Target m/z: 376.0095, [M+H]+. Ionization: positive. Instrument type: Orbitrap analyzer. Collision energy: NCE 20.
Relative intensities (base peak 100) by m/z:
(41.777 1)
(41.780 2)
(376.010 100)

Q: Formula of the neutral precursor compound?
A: C16H11BrFN3O2
